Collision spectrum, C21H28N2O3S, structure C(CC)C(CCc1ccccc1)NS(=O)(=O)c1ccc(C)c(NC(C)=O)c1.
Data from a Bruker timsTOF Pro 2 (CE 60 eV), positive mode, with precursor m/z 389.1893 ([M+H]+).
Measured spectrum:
Strong (> 30 %) at m/z 77.0391; 79.0562; 91.0557; 125.0165.
Medium (5–30 %) at m/z 80.0518; 103.0553; 106.0666; 165.0721.
Ion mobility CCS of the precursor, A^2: 195.1
